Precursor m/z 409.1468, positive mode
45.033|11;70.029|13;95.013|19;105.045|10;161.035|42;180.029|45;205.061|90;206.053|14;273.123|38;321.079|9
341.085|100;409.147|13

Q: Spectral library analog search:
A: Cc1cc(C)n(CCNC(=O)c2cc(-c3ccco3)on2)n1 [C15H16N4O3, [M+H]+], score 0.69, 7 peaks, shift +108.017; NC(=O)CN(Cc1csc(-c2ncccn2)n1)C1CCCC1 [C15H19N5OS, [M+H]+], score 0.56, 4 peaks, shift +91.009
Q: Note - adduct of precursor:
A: [M+H]+
Q: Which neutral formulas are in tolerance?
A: C15H28Cl2F2N2O4 (+0.3 ppm), C12H27F2N4O5PS (-3.1 ppm), C19H19F3N4O3 (-3.4 ppm), C11H29ClN6O4S2 (+3.7 ppm), C14H25FN6O3S2 (-4.5 ppm); 88 CHNOPSFCl formulas within 5 ppm
Q: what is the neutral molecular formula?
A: C19H19F3N4O3
Q: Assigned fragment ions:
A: 341.085 C14H12F3N4O3+; 321.079 C14H11F2N4O3+; 273.123 C15H17N2O3+; 206.053 C7H7F3N3O+; 205.061 C10H9N2O3+; 161.035 C8H5N2O2+; 70.029 C3H4NO+
Q: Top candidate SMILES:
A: O=C(c1cc(-c2ccco2)on1)N(CCn1ccc(C(F)(F)F)n1)C1CCCC1
Q: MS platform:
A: Orbitrap ID-X
Q: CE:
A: stepped or merged NCE 15/20/60
